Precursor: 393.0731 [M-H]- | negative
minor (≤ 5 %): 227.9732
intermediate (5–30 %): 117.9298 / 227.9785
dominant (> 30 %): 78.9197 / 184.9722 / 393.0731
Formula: C17H20BrFN4O
Precursor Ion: C17H19BrFN4O-
Fragments: 227.9785 C7H7BrN3O-; 184.9722 C6H6BrN2-; 78.9197 Br-
Smiles: CN(C)C(CNC(=O)c1[nH]nc(C2CC2)c1Br)c1cccc(F)c1
Instrument: Bruker timsTOF Pro 2
Collision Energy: 20/40/60 eV combined
Ccs: 190.9
